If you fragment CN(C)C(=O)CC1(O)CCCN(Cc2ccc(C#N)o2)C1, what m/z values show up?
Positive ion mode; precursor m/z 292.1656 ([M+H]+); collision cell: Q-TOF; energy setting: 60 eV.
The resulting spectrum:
strong (>30%): 78.0341 [C5H4N+] 106.0290 [C6H4NO+]
medium (5-30%): 79.0181 [C5H3O+] 96.0809 [C6H10N+]
weak (<5%): 72.0450 [C3H6NO+] 80.0498 [C5H6N+] 94.0663 [C6H8N+]
